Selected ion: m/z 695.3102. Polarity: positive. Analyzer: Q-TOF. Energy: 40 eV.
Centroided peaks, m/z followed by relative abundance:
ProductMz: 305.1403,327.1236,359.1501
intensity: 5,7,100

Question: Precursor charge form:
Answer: [2M+Na]+
Question: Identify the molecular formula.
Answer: C16H21FN4O3
Question: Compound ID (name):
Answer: N-(1,1-dimethoxybutan-2-yl)-1-(4-fluorophenyl)-5-methyl-1H-1,2,4-triazole-3-carboxamide
Question: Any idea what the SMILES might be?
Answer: CCC(NC(=O)c1nc(C)n(-c2ccc(F)cc2)n1)C(OC)OC
